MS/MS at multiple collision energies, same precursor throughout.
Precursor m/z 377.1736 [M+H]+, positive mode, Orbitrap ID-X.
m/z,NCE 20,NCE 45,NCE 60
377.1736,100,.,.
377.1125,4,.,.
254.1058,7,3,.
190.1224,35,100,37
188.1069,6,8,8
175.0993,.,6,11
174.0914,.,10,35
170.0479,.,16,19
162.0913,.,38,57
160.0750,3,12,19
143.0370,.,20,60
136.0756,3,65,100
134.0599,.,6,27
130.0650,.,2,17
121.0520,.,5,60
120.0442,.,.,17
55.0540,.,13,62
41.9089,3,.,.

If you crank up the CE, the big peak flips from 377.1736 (C19H26ClN4O2+) to 136.0756 (C8H10NO+).
Fragments: 190.1224 C12H16NO+; 174.0914 C11H12NO+; 170.0479 C7H9ClN3+; 162.0913 C10H12NO+; 160.0750 C10H10NO+; 143.0370 C6H8ClN2+; 136.0756 C8H10NO+; 134.0599 C8H8NO+
Formula: C19H25ClN4O2
Smiles: COc1ccccc1N1CCC(NC(=O)Cn2nc(C)c(Cl)c2C)CC1
